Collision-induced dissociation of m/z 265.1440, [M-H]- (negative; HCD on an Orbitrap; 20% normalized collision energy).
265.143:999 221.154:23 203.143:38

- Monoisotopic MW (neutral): 266.1518
- Formulas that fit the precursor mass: C13H24F2OS (-1.2 ppm), C15H22O4 (-2.0 ppm), C8H22N6O2S (-4.6 ppm); 7 CHNOPSFCl formulas within 5 ppm
- What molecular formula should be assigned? C15H22O4
- Peak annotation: 203.143 C14H19O-
- Structure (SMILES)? C=C(C(=O)O)C1CC2(C)C(O)CCC23OC1CC3C
